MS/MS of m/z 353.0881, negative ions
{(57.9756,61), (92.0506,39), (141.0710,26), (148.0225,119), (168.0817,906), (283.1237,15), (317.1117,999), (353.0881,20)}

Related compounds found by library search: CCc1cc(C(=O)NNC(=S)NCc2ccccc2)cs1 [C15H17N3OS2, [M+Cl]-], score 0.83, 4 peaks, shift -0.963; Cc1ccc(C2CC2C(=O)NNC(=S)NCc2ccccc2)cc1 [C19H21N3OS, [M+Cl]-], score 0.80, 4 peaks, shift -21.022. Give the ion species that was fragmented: [M+Cl]-. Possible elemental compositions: C10H16F2N8S (+0.1 ppm), C12H19F5N2S (-0.7 ppm), C20H18N2S (-1.2 ppm), C14H17F3N2O3 (-1.3 ppm), C15H21F2O3P (-3.0 ppm); 30 CHNOPSFCl formulas within 5 ppm. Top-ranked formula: C20H18N2S. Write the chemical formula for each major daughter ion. 317.1117 C20H17N2S-; 168.0817 C12H10N-; 148.0225 C8H6NS-; 92.0506 C6H6N-; 57.9756 CNS-. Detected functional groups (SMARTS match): aniline nitrogen; benzene ring. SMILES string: S=C(NCc1ccccc1)Nc1ccc(-c2ccccc2)cc1. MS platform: Orbitrap ID-X, MSn scans merged into one pseudo-MS2. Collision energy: stepped or merged NCE 15/20/40/60.
